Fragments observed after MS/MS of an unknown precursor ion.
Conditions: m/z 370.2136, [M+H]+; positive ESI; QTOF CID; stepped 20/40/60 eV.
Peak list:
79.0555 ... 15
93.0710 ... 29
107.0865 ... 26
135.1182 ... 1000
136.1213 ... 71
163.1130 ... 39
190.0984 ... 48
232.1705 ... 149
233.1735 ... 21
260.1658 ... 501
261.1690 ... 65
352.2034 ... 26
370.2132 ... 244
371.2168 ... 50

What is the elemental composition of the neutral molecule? C21H27N3O3
Translate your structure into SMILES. O=C(Nc1cnccc1O)C1CCCN1C(=O)C12CC3CC(CC(C3)C1)C2
